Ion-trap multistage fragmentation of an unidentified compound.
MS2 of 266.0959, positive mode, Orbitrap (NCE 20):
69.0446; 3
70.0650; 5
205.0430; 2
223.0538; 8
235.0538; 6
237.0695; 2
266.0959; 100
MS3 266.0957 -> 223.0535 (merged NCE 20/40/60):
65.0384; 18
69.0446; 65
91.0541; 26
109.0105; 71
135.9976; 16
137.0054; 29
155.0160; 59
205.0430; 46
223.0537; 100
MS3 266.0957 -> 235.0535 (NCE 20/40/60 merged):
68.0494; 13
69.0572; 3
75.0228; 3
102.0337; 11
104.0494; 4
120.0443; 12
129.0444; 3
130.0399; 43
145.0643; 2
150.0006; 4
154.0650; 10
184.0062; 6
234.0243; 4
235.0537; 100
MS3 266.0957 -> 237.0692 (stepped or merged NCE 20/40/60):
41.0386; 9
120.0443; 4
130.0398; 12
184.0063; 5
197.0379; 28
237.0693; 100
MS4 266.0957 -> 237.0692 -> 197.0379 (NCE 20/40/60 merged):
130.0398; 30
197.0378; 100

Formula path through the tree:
C12H16N3O2S+ -(C2H5N)-> C10H11N2O2S+
C12H16N3O2S+ -(CH5N)-> C11H11N2O2S+
C12H16N3O2S+ -(CH3N)-> C11H13N2O2S+ -(C3H4)-> C8H9N2O2S+
Adduct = [M+H]+
Formula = C12H15N3O2S
Smiles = CN(C1=NS(=O)(=O)c2ccccc21)C1CCNC1
